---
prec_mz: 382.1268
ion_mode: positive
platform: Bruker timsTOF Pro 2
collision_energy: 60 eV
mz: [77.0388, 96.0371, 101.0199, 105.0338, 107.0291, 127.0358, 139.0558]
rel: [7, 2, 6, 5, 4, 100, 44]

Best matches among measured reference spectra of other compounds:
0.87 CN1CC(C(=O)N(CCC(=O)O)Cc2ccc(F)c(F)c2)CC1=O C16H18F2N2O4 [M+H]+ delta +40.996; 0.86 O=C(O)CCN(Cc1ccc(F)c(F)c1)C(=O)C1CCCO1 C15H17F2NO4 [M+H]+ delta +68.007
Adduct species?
[M+H]+
Mass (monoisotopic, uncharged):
381.1188
Candidate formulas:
C19H18F3NO4 (+1.9 ppm), C17H15N7O4 (+2.5 ppm), C13H27Cl2F2N3OS (-6.5 ppm); 119 CHNOPSFCl formulas within 10 ppm
Assigned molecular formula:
C19H18F3NO4
Any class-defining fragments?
77.0388 = phenyl
Tentative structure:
C(=O)(Cc1ccc(OC)c(F)c1)N(CCC(=O)O)Cc1ccc(F)c(F)c1
